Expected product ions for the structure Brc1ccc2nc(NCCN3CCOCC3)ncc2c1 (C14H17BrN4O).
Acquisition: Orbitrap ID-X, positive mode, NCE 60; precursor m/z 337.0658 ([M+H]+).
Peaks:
42.0338: 2 (C2H4N+) | 70.0649: 9 (C4H8N+) | 84.0805: 3 (C5H10N+) | 114.0911: 28 (C6H12NO+) | 129.0571: 2 | 144.0680: 3 | 171.0791: 3 (C10H9N3+) | 207.9756: 11 | 208.9709: 6 (C8H6BrN2+) | 222.9865: 17 |
223.9819: 2 (C8H7BrN3+) | 224.9658: 4 | 249.9973: 100 (C10H9BrN3+)
